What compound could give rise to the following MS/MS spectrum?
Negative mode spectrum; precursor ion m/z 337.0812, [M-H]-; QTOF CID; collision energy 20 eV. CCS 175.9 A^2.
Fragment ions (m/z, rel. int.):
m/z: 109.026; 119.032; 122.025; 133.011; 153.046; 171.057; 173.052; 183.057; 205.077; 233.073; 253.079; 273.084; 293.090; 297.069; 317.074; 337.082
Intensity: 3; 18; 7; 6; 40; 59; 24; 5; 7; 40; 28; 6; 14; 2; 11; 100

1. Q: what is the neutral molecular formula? C16H13F3N2O3
2. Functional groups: carboxylic acid; amide; benzene ring; pyridine; pyrrolidine; trifluoromethyl
3. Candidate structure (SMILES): O=C(O)C1CN(C(=O)c2ccc3ccccc3n2)CC1C(F)(F)F
